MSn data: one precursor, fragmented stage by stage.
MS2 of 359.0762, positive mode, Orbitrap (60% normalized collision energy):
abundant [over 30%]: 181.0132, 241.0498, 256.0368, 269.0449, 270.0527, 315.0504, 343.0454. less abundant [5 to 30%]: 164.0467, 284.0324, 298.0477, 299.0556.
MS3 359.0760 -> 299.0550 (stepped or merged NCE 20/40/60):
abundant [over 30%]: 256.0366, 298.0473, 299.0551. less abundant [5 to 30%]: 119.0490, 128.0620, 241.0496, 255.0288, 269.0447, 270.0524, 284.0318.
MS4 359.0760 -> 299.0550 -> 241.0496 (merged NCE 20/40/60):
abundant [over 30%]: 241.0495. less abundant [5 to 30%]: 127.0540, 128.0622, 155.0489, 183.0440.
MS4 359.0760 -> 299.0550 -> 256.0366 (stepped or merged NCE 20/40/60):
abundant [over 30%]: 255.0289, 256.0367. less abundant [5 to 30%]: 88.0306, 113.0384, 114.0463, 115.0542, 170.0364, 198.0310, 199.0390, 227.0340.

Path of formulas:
C18H15O8+ -(C2H4O2)-> C16H11O6+ -(C2H2O2)-> C14H9O4+
C18H15O8+ -(C2H4O2)-> C16H11O6+ -(C2H3O)-> C14H8O5+
{"adduct": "[M+H]+", "formula": "C18H14O8", "smiles": "Oc1c2c(cc3occ(-c4cc(O)c(OC)c(OC)c4)c(=O)c13)OCO2", "name": "Dichotomitin"}
